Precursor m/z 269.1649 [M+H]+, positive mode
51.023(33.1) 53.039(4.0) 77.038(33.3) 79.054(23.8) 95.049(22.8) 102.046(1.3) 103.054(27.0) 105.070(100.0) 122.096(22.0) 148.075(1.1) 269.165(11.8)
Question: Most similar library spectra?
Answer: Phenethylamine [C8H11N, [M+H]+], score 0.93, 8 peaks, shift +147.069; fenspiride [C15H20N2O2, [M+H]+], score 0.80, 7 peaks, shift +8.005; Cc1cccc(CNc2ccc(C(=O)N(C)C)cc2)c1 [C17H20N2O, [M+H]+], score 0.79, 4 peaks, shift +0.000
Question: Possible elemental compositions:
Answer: C17H20N2O (+0.2 ppm), C9H22ClFN6 (-0.8 ppm), C9H24N4O3S (+2.7 ppm); 5 CHNOPSFCl formulas within 5 ppm
Question: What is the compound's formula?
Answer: C17H20N2O
Question: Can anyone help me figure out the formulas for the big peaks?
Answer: 122.096 C8H12N+, 105.070 C8H9+, 103.054 C8H7+, 79.054 C6H7+, 77.038 C6H5+
Question: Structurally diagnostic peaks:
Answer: 77.038 = phenyl
Question: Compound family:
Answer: Benzenoids / Benzene and substituted derivatives
Question: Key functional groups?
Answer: urea, benzene ring
Question: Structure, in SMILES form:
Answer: O=C(NCCc1ccccc1)NCCc1ccccc1
Question: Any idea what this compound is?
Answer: 1,3-Diphenethylurea
Question: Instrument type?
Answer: Orbitrap ID-X, MSn scans merged into one pseudo-MS2
Question: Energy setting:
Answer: merged NCE 20/30/40/60
